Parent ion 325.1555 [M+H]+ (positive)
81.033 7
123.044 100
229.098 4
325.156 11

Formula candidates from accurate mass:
C19H20N2O3 (+2.6 ppm), C7H20F4N8S (+4.5 ppm), C13H22F2N2O5 (-4.5 ppm), C14H21ClN6O (+5.2 ppm), C12H17FN8O2 (+7.3 ppm); 43 CHNOPSFCl formulas within 10 ppm
Identify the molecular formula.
C19H20N2O3
Fragmentation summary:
229.098 C13H13N2O2+, 123.044 C7H7O2+, 81.033 C5H5O+
Resolved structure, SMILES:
Cc1cc(C(=O)N2CCC(c3nc4ccccc4o3)CC2)c(C)o1
Which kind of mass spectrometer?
Bruker timsTOF Pro 2
Collision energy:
20/40/60 eV combined
Collision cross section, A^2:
177.6
